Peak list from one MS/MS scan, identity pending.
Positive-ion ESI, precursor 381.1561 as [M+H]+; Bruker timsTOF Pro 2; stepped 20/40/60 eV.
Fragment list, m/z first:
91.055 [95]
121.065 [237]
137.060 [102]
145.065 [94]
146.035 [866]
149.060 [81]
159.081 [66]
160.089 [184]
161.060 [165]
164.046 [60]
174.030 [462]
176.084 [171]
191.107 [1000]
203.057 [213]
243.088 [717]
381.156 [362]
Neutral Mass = 380.1485
Precursor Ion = C20H21N4O4+
Fragments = 243.088 C12H11N4O2+; 191.107 C12H15O2+; 146.035 C7H4N3O+
Diagnostic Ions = 91.055 = benzyl/tropylium
Formula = C20H20N4O4
Rdbe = 13
Groups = amide; methoxy; benzene ring; pyridine; pyrrolidine; pyrimidine
Smiles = COc1ccc(OC)c(C2CCCN2C(=O)c2cc3c(=O)[nH]cnc3cn2)c1
